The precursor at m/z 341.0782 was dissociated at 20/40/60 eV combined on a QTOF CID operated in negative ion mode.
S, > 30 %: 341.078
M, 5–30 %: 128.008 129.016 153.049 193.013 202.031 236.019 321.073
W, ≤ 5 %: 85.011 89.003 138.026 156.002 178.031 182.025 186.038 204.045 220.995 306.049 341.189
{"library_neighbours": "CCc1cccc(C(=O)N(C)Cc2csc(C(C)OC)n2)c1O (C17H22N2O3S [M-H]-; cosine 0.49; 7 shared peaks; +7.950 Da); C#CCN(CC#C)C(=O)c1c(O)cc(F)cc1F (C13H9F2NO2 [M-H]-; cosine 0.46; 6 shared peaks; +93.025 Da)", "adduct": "[M-H]-", "candidate_formulas": "C15H16F2N2O3S (+1.5 ppm), C18H15FN2O2S (+4.8 ppm), C15H11FN6O3 (-6.4 ppm), C7H15ClF4N6O3 (+7.2 ppm); 106 CHNOPSFCl formulas within 10 ppm", "formula": "C15H16F2N2O3S", "neutral_losses": "FH (hydrogen fluoride) to 321.073", "name": "2,4-difluoro-6-hydroxy-N-{[2-(1-methoxyethyl)-1,3-thiazol-4-yl]methyl}-N-methylbenzamide", "smiles": "COC(C)c1nc(CN(C)C(=O)c2c(O)cc(F)cc2F)cs1"}
